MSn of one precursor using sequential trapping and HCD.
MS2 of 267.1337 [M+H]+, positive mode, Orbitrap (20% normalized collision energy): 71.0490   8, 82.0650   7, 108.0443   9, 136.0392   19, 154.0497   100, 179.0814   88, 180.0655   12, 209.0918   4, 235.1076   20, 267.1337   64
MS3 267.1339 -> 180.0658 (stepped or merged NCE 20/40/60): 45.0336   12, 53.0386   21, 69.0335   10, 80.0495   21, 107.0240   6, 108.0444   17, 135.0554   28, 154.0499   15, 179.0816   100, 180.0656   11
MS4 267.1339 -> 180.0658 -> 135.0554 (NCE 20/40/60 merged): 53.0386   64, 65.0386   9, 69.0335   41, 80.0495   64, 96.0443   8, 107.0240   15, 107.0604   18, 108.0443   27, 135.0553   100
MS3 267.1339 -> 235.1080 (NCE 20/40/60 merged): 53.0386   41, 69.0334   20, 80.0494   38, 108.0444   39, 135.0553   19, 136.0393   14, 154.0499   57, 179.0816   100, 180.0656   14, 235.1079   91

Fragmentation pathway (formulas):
C13H19N2O4+ -(C4H9NO)-> C9H10NO3+
C13H19N2O4+ -(CH4O)-> C12H15N2O3+
Q: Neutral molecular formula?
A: C13H18N2O4
Q: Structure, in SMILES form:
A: COCC1CN(C(=O)c2ncoc2C2CC2)CCO1
